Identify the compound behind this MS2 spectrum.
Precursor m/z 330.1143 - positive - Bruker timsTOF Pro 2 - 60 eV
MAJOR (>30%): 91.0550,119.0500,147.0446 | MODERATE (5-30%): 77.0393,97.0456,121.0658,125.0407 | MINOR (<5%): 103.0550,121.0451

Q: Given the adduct [M+H]+, what is the neutral mass? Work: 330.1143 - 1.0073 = 329.1070 Da.
Elemental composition C18H16FNO4 (+2.1 ppm, RDBE 11), picked from 60 formulas within 10 ppm.
Which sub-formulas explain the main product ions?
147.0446 C9H7O2+, loss of C9H10FNO2
97.0456 C6H6F+, loss of C12H11NO4
Fragment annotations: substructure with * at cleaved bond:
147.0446 *C(=O)c1ccc2c(c1)CCO2
97.0456 *c1ccc(F)cc1
Our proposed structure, O=C(O)CC(NC(=O)c1ccc2c(c1)CCO2)c1ccc(F)cc1, matches the formula C18H16FNO4.
